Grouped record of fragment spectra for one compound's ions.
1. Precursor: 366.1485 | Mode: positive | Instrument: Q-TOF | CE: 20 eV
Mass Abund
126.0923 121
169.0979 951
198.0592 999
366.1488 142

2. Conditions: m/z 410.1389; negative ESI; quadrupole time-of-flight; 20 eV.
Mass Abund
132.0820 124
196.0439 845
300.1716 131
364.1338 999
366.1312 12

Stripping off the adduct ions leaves 365.1412 from 366.1485 as [M+H]+; 365.1407 from 410.1389 as [M+HCOO]-.
1. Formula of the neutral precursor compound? C17H23N3O4S
2. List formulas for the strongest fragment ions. from the [M+HCOO]- precursor, 364.1338 C17H22N3O4S-, 300.1716 C17H22N3O2-, 196.0439 C9H10NO2S-, 132.0820 C9H10N-
3. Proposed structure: O=C1CCCN1CC(C)NC(=O)N1CCS(=O)(=O)c2ccccc2C1
